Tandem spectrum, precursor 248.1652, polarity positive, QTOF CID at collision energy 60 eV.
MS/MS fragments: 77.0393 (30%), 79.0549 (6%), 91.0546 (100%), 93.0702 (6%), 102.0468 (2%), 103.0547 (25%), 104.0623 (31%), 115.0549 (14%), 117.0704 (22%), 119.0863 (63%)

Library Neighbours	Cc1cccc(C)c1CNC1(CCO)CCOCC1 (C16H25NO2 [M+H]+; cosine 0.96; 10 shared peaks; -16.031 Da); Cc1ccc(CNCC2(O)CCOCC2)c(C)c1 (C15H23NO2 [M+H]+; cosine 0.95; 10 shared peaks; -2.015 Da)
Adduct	[M+H]+
Formula	C15H21NO2
Precursor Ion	C15H22NO2+
Fragments	119.0863 C9H11+, 104.0623 C8H8+, 91.0546 C7H7+
Groups	carboxylic acid; tertiary amine; benzene ring; piperidine
Smiles	Cc1ccc(CN2CCC(C(=O)O)CC2)cc1C
Name	1-[(3,4-dimethylphenyl)methyl]piperidine-4-carboxylic acid
